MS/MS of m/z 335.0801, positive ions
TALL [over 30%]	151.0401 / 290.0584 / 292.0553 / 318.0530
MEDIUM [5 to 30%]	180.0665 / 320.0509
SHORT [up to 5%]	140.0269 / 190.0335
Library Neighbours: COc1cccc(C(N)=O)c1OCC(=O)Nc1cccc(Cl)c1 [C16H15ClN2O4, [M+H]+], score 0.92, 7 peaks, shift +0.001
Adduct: [M+H]+
Formula: C16H15ClN2O4
Groups: amide, methoxy, benzene ring, aryl chloride
Name: 2-{[(4-chlorophenyl)carbamoyl]methoxy}-3-methoxybenzamide
Smiles: COc1cccc(C(N)=O)c1OCC(=O)Nc1ccc(Cl)cc1
Instrument: Bruker timsTOF Pro 2
Collision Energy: 20 eV
Ccs: 179.0
